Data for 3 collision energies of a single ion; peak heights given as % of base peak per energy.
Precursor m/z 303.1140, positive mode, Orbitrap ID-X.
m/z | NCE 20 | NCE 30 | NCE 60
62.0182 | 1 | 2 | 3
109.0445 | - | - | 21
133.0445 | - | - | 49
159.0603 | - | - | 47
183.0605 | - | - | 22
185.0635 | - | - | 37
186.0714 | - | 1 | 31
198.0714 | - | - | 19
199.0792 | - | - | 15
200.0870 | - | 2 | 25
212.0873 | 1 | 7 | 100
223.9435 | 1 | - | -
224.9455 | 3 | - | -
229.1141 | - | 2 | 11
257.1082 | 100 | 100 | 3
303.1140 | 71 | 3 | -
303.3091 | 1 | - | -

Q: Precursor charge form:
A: [M+H]+
Q: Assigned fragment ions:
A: 257.1082 C15H14FN2O+, 229.1141 C14H14FN2+, 133.0445 C9H6F+, 109.0445 C7H6F+
Q: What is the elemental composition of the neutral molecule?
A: C16H15FN2O3
Q: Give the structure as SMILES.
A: O=C(NCCCc1cccc(F)c1)c1ccnc(C(=O)O)c1
